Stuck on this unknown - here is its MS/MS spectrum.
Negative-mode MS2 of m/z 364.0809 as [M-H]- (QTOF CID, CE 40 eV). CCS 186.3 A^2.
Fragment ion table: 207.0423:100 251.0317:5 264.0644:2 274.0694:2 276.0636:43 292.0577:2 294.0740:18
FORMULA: C18H14F3NO4
SMILES: O=C(O)C1CN(C(=O)c2ccc(-c3cc(F)c(F)c(F)c3)cc2)CCO1
